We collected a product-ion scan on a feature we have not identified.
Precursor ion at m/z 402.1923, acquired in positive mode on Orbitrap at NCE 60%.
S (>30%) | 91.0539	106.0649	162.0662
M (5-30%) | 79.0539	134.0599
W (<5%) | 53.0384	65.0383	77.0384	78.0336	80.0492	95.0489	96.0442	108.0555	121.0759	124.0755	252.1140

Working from [M+H]+: M = 402.1923 - 1.0073 = 401.1850 Da.
Of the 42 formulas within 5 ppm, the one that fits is C23H23N5O2 (-0.4 ppm, RDBE 15).
Fragments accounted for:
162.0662 C8H8N3O+, loss of C15H16N2O
134.0599 C8H8NO+, loss of C15H16N4O
106.0649 C7H8N+, loss of C16H16N4O2
91.0539 C7H7+, loss of C16H17N5O2; benzyl/tropylium
79.0539 C6H7+, loss of C17H17N5O2
Candidate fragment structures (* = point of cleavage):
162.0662 *Cc1c(C)nc2cc[nH]n2c1=O
134.0599 *C(=O)N(*)Cc1ccccc1
106.0649 *C(C)c1ccccn1
91.0539 *Cc1ccccc1
The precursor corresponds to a C23H23N5O2 species with structure Cc1nc2cc[nH]n2c(=O)c1CC(=O)N(Cc1ccccc1)C(C)c1ccccn1.
